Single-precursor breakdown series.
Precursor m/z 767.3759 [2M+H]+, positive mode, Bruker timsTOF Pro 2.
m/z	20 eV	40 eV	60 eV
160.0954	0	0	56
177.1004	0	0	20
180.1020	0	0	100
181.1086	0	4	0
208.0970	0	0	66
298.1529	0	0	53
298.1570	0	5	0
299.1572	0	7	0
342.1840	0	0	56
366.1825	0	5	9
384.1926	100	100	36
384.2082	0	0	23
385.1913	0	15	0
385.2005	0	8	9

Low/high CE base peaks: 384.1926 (C21H26N3O4+) / 180.1020 (C10H14NO2+).
{"formula": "C21H25N3O4", "smiles": "CC1CC(=O)Nc2ccccc2N1C(=O)CN1C(=O)CC2(CCCCC2)C1=O"}
